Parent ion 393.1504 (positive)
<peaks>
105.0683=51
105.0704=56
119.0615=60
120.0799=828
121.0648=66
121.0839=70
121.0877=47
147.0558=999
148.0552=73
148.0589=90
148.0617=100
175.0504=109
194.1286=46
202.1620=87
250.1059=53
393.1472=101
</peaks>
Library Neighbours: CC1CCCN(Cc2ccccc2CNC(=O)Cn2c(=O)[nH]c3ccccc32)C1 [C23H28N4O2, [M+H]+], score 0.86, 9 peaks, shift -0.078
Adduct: [M+Na]+
Candidate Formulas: C20H20F2N4O (+1.8 ppm), C14H30N2O5S2 (+4.2 ppm), C11H24ClFN8O3 (-8.7 ppm), C18H28ClN2O2P (+9.4 ppm); 80 CHNOPSFCl formulas within 10 ppm
Formula: C20H20F2N4O
Precursor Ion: C20H20F2N4NaO+
Smiles: N#Cc1ccccc1N1CCCN(CC(=O)Nc2ccc(F)c(F)c2)CC1
Instrument: Bruker timsTOF Pro 2
Collision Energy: 40 eV
Ccs: 193.6
